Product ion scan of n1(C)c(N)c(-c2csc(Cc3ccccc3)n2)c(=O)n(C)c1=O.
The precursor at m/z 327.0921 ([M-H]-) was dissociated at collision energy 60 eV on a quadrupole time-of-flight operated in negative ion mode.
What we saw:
(68.9808,4) C3HS-,
(81.9761,2) C3NS-,
(94.9843,24) C4HNS-,
(95.9918,100) C4H2NS-,
(98.0067,8) C4H4NS-,
(125.0162,6),
(125.0208,2),
(135.9974,11),
(136.9812,15),
(137.9895,12),
(140.0036,2),
(146.0415,2),
(152.0051,14),
(163.0407,3),
(188.0313,3),
(194.0021,21),
(195.0103,61),
(203.0560,3)
